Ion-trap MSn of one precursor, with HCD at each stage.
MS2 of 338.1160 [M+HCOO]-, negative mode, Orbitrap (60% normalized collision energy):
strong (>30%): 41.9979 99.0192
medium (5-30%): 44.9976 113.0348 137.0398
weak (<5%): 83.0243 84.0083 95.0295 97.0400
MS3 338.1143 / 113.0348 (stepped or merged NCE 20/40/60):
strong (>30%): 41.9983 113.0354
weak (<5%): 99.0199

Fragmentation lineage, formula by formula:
C15H17FN3O5-, minus C11H12FNO3 gives C4H5N2O2-
Question: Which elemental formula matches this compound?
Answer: C14H16FN3O3
Question: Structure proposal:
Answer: Cc1nocc1NC(=O)NCC(C)(O)c1ccc(F)cc1
